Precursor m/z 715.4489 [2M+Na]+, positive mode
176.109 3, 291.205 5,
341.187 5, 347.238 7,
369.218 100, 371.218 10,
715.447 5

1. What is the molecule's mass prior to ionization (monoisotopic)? 346.2290
2. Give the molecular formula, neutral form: C17H34N2O3S
3. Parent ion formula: C34H68N4NaO6S2+
4. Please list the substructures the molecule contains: alcohol, urea
5. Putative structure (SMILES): CC(C)(CNC(=O)NC1CCCCC1S(=O)CC)C(O)C(C)C
6. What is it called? 1-[2-(ethanesulfinyl)cyclohexyl]-3-(3-hydroxy-2,2,4-trimethylpentyl)urea
7. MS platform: Bruker timsTOF Pro 2
8. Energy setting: stepped 20/40/60 eV
9. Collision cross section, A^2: 268.3
